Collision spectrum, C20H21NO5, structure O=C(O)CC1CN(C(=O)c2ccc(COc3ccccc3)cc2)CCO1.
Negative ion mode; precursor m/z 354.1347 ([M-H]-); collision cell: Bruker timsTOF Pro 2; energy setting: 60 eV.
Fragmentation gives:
+++ >30%: 93.0335 [C6H5O-]. ++ 5-30%: 80.0499 [C5H6N-]	134.0351	182.0760. + <5%: 90.0479 [C7H6-].
Collision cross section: 194.3
